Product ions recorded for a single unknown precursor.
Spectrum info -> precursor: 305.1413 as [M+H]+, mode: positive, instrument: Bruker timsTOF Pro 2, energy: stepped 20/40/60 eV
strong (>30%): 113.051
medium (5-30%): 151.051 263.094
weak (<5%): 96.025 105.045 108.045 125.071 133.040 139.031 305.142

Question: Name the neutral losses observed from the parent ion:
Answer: C3H6 (propene) to 263.094
Question: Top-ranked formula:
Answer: C15H17FN4O2
Question: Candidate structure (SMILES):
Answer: CC(C)Oc1ccc(CNC(=O)Nc2ccncc2F)cn1
Question: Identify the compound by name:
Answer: 1-(3-fluoropyridin-4-yl)-3-{[6-(propan-2-yloxy)pyridin-3-yl]methyl}urea
